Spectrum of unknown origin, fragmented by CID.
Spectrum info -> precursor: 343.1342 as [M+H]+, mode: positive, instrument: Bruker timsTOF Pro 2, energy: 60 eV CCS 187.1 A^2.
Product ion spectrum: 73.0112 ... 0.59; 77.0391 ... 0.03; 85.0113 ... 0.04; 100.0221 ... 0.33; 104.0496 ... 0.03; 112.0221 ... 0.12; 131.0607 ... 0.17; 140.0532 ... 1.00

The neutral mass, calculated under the [M+H]+ assumption, is 343.1342 - 1.0073 = 342.1269 Da.
Even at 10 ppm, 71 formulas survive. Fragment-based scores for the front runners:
C13H19FN6O2S -1.5 ppm, 100%
C16H18N6OS +1.9 ppm, 100%
C14H23N4O2PS -3.0 ppm, 100%
C15H23ClN4OS -3.5 ppm, 100%
Equal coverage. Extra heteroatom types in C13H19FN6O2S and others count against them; C16H18N6OS stands (+1.9 ppm, RDBE 11).
So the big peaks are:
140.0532 C7H10NS+, loss of C9H9N5O
104.0496 C7H6N+, loss of C9H13N5OS
100.0221 C4H6NS+, loss of C12H13N5O
77.0391 C6H5+, loss of C10H14N6OS; phenyl
It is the C16H18N6OS compound drawn as Cc1cnc(C(C)(C)NC(=O)Cc2ccc(-n3cnnn3)cc2)s1.
